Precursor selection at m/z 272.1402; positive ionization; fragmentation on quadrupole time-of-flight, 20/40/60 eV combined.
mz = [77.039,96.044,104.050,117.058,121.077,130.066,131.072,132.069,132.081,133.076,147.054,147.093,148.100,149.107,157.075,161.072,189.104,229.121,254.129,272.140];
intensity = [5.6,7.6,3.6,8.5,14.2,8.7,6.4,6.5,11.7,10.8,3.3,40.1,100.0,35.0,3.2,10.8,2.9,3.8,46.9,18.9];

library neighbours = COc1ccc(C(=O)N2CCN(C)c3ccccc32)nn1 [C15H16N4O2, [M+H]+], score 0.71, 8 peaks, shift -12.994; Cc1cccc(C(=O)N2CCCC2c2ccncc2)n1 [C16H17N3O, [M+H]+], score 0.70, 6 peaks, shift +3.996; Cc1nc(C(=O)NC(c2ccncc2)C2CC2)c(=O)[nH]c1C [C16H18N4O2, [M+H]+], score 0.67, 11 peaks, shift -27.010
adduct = [M+H]+
formula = C15H17N3O2
fragments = 254.129 C15H16N3O+, 148.100 C9H12N2+, 147.093 C9H11N2+
groups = amide; aniline nitrogen; benzene ring
smiles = Cc1cc(CC(=O)Nc2ccc3c(c2)CCCN3)no1
